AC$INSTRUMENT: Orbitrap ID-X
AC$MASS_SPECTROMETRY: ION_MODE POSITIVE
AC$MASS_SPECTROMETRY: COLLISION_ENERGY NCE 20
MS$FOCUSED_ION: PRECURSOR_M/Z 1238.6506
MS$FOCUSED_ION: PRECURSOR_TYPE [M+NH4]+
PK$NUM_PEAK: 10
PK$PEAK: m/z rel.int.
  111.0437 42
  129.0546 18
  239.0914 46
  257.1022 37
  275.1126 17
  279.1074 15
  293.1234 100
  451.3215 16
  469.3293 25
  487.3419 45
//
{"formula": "C59H96O26", "precursor_ion": "C59H100NO26+", "fragments": "293.1234 C12H21O8+; 239.0914 C12H15O5+; 111.0437 C6H7O2+", "class": "Lipids and lipid-like molecules > Prenol lipids > Terpene glycosides", "np_class": "Terpenoids; Triterpenoids; Oleanane triterpenoids", "smiles": "CC1OC(OC2C(O)COC(OC3C(C)OC(OC4C(OC(=O)C56CCC(C)(C)CC5C5=CCC7C8(C)CC(O)C(OC9OC(C)C(O)C(O)C9O)C(C)(CO)C8CCC7(C)C5(C)CC6O)OC(C)C(O)C4O)C(O)C3O)C2O)C(O)C(O)C1O"}
